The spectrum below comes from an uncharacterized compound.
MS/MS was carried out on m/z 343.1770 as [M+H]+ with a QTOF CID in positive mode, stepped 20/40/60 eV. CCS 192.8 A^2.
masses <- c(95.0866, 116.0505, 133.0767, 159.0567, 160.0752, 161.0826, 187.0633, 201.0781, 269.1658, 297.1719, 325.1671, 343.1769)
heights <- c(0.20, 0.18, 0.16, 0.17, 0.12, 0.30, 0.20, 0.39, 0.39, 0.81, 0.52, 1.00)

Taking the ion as [M+H]+, the neutral mass is 343.1770 - 1.0073 = 342.1697 Da.
49 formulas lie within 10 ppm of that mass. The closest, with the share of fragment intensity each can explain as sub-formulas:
C18H22N4O3 +1.6 ppm, 100%
C15H23FN4O4 -1.8 ppm, 89%
C16H27N2O4P -3.3 ppm, 95%
Note: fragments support C18H22N4O3 best. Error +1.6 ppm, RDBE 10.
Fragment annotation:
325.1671 C18H21N4O2+, loss of water (H2O)
297.1719 C17H21N4O+, loss of formic acid (or H2O + CO) (CH2O2)
201.0781 C10H9N4O+, loss of C8H14O2
187.0633 C9H7N4O+, loss of C9H16O2
161.0826 C8H9N4+, loss of C10H14O3
116.0505 C8H6N+, loss of C10H17N3O3
95.0866 C7H11+, loss of C11H12N4O3
Solution: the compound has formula C18H22N4O3 and SMILES O=C(CC1(C(=O)O)CCCCCC1)Nc1cccc(-n2ccnn2)c1.
